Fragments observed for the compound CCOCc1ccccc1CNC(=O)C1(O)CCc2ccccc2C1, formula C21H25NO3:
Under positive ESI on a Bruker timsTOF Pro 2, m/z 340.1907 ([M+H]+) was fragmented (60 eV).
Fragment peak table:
tall: 91.055 [C7H7+], 93.071 [C7H9+], 117.069 [C9H9+], 120.082 [C8H10N+], 128.063 [C10H8+], 129.071 [C10H9+]
medium: 77.040 [C6H5+], 105.071 [C8H9+], 115.055 [C9H7+], 118.067 [C8H8N+], 119.087 [C9H11+], 127.055 [C10H7+]
